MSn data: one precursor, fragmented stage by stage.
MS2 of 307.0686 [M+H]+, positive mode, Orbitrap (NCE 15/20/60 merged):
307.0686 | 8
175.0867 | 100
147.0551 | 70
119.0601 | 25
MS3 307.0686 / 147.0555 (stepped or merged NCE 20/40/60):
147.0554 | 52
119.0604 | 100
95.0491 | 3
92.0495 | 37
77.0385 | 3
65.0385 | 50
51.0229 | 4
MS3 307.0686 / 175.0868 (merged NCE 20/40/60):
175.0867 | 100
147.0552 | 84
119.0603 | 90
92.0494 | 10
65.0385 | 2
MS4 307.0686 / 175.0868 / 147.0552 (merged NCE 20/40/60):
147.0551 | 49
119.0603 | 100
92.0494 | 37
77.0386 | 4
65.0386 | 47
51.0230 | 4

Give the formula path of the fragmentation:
C13H15N4OS2+, minus C5H8N2S2 gives C8H7N2O+
C13H15N4OS2+, minus C3H4N2S2 gives C10H11N2O+, minus C2H4 gives C8H7N2O+
1. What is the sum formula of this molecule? C13H14N4OS2
2. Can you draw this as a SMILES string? c12ccccc1[nH]c(=O)n2CCCSc1nnc(C)s1
3. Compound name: 1-{3-[(5-methyl-1,3,4-thiadiazol-2-yl)sulfanyl]propyl}-1,3-dihydro-2H-benzimidazol-2-one
